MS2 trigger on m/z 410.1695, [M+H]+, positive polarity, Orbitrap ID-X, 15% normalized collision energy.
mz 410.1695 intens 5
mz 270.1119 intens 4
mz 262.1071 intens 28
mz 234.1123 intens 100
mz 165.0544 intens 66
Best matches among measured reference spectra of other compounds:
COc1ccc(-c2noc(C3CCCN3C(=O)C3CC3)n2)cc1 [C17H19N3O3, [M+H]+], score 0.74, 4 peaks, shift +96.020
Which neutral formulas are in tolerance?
C13H28ClF3N5O2P (+0.2 ppm), C22H23N3O5 (-3.8 ppm), C10H29ClN7O6P (+4.1 ppm); 70 CHNOPSFCl formulas within 5 ppm
What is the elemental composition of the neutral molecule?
C22H23N3O5
Write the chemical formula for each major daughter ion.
234.1123 C13H16NO3+, 165.0544 C9H9O3+
Any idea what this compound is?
5-[1-(2,6-DIMETHOXYBENZOYL)PYRROLIDIN-2-YL]-3-(4-METHOXYPHENYL)-1,2,4-OXADIAZOLE
Structure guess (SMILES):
COc1cccc(OC)c1C(=O)N1CCCC1c1nc(-c2ccc(OC)cc2)no1
